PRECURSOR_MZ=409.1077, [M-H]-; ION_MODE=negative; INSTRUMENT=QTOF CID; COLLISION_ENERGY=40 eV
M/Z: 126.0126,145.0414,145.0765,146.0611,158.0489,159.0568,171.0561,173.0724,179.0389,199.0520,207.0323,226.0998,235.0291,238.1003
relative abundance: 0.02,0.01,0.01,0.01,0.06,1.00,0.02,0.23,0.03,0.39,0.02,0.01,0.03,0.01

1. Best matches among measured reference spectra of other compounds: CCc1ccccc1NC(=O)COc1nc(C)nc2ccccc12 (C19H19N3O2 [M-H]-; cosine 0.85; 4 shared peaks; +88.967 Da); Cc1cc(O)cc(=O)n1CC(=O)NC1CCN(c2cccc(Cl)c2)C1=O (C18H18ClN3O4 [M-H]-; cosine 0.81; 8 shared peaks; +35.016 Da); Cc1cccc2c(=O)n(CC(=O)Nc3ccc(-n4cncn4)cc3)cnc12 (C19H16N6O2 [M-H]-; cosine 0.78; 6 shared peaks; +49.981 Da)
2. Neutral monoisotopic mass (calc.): 410.1146
3. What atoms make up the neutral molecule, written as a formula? C21H19ClN4O3
4. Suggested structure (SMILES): Cc1nc2ccccc2c(=O)n1CC(=O)NC1CCN(c2ccc(Cl)cc2)C1=O
